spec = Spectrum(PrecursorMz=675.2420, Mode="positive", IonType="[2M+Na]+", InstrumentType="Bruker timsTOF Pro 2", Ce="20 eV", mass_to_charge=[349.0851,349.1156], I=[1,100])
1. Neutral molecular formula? C18H18N2O4
2. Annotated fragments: 349.1156 C18H18N2NaO4+
